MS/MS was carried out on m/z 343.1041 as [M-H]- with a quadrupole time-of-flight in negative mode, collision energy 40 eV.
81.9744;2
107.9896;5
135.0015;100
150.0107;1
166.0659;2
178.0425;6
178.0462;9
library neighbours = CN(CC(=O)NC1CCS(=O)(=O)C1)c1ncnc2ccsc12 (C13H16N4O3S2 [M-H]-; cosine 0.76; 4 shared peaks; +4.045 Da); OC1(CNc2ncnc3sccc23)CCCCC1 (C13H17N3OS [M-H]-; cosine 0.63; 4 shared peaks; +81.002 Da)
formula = C17H17FN4OS
fragments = 135.0015 C6H3N2S-
smiles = CCN(CC(=O)NCc1ccc(F)cc1)c1ncnc2ccsc12
